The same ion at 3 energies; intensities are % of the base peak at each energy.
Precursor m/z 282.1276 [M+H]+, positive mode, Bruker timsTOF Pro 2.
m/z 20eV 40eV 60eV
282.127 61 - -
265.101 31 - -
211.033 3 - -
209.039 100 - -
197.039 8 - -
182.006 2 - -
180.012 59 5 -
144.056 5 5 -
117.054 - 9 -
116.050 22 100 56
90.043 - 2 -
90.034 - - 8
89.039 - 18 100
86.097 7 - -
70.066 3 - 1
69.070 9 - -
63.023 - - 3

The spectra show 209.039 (C9H9N2O2S+) as the strongest signal at low energy, with 89.039 (C7H5+) taking its place at high energy.
{"fragments": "265.101 C13H17N2O2S+; 209.039 C9H9N2O2S+; 180.012 C8H6NO2S+; 116.050 C8H6N+; 89.039 C7H5+", "formula": "C13H19N3O2S", "smiles": "CCCC(N)CNS(=O)(=O)c1cc(C#N)ccc1C"}
